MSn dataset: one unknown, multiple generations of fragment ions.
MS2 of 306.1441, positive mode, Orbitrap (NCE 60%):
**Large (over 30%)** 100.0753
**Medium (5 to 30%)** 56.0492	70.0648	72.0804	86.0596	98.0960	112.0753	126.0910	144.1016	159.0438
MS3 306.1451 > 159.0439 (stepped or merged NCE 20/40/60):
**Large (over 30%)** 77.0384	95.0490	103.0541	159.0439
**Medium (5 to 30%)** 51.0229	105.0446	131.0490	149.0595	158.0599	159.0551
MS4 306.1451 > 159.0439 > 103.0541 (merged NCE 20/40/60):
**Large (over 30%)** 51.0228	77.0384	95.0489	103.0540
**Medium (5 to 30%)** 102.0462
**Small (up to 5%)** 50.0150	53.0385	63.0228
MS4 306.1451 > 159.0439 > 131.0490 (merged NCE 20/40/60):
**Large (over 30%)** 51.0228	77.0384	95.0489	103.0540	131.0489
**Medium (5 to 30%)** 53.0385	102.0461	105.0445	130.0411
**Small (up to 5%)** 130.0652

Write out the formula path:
C15H20N3O4+ -(C5H13N3O2)-> C10H7O2+ -(C2O2)-> C8H7+
C15H20N3O4+ -(C5H13N3O2)-> C10H7O2+ -(CO)-> C9H7O+
Identify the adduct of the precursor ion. [M+H]+
Molecular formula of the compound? C15H19N3O4
Give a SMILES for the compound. OC(COc1ccc(-c2nnco2)cc1)CN1CCOCC1
Name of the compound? 1-(4-(1,3,4-oxadiazol-2-yl)phenoxy)-3-morpholinopropan-2-ol
